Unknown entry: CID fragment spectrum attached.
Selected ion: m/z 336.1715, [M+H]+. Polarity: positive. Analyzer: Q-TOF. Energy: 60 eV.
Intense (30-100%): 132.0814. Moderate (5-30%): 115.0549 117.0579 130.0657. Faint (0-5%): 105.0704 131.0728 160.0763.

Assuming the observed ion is [M+H]+, M is 336.1715 - 1.0073 = 335.1642 Da.
Mass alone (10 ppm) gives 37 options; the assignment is C20H21N3O2, error +2.5 ppm, RDBE 12.
So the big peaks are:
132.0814 C9H10N+, loss of C11H12N2O2
130.0657 C9H8N+, loss of C11H14N2O2
117.0579 C8H7N+, loss of C12H15N2O2
115.0549 C9H7+, loss of C11H15N3O2
105.0704 C8H9+, loss of C12H13N3O2
Each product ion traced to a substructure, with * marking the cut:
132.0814 *CCCC(*)c1cccnc1
130.0657 *CCCC(*)c1cccnc1
117.0579 *CCC(*)c1cccnc1
105.0704 *CCc1ccccc1*
Best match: 1-{2-oxo-2-[2-(pyridin-3-yl)pyrrolidin-1-yl]ethyl}-1,2,3,4-tetrahydroquinolin-2-one (C20H21N3O2), SMILES O=C1CCc2ccccc2N1CC(=O)N1CCCC1c1cccnc1
